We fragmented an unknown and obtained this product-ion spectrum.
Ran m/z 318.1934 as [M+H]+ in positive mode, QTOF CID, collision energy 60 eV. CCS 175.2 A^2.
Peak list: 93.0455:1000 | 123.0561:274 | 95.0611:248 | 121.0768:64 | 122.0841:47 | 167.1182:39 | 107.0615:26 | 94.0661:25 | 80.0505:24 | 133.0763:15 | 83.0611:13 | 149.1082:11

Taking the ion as [M+H]+, the neutral mass is 318.1934 - 1.0073 = 317.1861 Da.
Mass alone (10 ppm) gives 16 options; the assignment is C16H23N5O2, error +3.0 ppm, RDBE 8.
Fragment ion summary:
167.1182 C9H15N2O+, loss of C7H9N3O
123.0561 C6H7N2O+, loss of C10H17N3O
122.0841 C7H10N2+, loss of C9H14N3O2
121.0768 C7H9N2+, loss of C9H15N3O2
95.0611 C5H7N2+, loss of C11H17N3O2
93.0455 C5H5N2+, loss of C11H19N3O2
Fragmentation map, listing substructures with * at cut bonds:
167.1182 *C1CCCOC1c1ccnn1C
123.0561 *Cc1nccnc1OC
95.0611 *C(*)c1ccnn1C
Answer: [(3-methoxypyrazin-2-yl)methyl]({[(2R,3S)-2-(1-methyl-1H-pyrazol-5-yl)oxan-3-yl]methyl})amine; C16H23N5O2; COc1nccnc1CNCC1CCCOC1c1ccnn1C
